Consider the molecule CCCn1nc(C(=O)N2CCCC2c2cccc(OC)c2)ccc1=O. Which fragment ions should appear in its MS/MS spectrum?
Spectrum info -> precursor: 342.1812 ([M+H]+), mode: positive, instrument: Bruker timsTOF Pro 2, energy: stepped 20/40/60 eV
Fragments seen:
mz	161.097	342.181	165.067	146.073	91.055	194.093	121.066	131.050
RelativeIntensity	100	98	40	20	17	15	12	10
label	C11H13O+	C19H24N3O3+	C8H9N2O2+	C8H8N3+	C7H7+	C9H12N3O2+	C8H9O+	C9H7O+
Ion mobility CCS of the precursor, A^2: 180.1
